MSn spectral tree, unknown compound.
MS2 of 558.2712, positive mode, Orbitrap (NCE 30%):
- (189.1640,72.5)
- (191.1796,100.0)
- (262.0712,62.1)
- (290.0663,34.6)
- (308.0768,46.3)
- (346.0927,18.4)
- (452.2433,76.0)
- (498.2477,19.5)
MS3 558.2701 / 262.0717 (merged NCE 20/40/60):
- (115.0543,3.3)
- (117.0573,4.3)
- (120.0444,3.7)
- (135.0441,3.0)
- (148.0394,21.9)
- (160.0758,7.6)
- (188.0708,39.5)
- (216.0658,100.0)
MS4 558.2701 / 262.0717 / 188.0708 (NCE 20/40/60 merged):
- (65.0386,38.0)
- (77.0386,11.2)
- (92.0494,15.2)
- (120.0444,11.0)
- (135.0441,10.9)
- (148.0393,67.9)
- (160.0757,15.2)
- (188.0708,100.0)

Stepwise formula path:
C30H40NO9+, minus C17H28O4 gives C13H12NO5+, minus C2H2O3 gives C11H10NO2+
Adduct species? [M+H]+. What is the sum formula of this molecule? C30H39NO9. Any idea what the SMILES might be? C1CC(C)C2(Cc3c(O)cc4c(c3O2)CN(C(CCC(=O)O)C(=O)O)C4=O)C2(C)CCC(OC(C)=O)C(C)(C)C12.
